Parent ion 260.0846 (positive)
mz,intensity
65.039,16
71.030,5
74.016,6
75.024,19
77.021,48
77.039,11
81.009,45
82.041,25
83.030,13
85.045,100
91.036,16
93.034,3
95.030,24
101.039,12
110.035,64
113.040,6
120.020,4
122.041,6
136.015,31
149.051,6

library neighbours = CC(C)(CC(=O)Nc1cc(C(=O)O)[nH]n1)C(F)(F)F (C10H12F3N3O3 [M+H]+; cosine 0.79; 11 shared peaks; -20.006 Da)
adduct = [M+H]+
formula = C10H11F2N3O3
fragments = 110.035 C4H4N3O+, 95.030 C6H4F+, 91.036 C4H5F2+, 85.045 C5H6F+, 77.021 C3H3F2+
name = 3-[2-(3,3-difluorocyclobutyl)acetamido]-1H-pyrazole-5-carboxylic acid
smiles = O=C(CC1CC(F)(F)C1)Nc1cc(C(=O)O)[nH]n1
instrument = Bruker timsTOF Pro 2
collision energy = 60 eV
ccs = 160.6
